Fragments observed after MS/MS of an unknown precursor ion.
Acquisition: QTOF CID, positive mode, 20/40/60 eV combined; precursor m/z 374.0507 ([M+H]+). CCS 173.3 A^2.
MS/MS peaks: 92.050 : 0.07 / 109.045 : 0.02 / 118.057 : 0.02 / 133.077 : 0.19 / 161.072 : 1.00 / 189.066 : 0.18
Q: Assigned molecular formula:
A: C17H16BrN3O2
Q: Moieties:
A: amide; benzene ring; imidazole; aryl bromide
Q: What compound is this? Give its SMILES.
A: Cc1ccc(NC(=O)Cn2c(=O)n(C)c3ccccc32)c(Br)c1
